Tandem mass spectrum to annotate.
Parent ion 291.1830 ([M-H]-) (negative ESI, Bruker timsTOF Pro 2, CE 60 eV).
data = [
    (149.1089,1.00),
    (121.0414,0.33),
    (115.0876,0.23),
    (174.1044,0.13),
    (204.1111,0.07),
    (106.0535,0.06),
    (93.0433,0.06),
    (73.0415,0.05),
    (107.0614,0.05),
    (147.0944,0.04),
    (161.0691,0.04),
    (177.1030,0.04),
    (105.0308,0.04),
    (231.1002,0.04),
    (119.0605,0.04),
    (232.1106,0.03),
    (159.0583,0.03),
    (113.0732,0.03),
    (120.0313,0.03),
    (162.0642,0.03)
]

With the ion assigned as [M-H]-, the free molecule has mass 291.1830 + 1.0073 = 292.1903.
The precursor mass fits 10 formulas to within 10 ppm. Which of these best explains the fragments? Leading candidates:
C8H24N10S -1.1 ppm, 33%
C15H24N4O2 +1.2 ppm, 87%
C12H25FN4O3 -2.7 ppm, 43%
C8H21FN10O +6.5 ppm, 76%
C13H23F3N4 +9.6 ppm, 53%
Flag: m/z 232.1106 has no C8H21FN10O-derived formula; C15H24N4O2 gives C12H14N3O2-.
Best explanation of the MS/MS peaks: C15H24N4O2 (+1.2 ppm, RDBE 6).
Annotated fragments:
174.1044 C10H12N3-, loss of C5H11NO2
149.1089 C9H13N2-, loss of C6H10N2O2
121.0414 C6H5N2O-, loss of C9H18N2O
115.0876 C5H11N2O-, loss of C10H12N2O
106.0535 C6H6N2-, loss of C9H17N2O2
Fragment-to-structure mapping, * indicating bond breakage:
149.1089 *c1c[nH]nc1C1CCCCC1
115.0876 *N(CC(N)=O)C(C)C
It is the C15H24N4O2 compound drawn as CC(C)N(CC(N)=O)C(=O)c1c[nH]nc1C1CCCCC1.
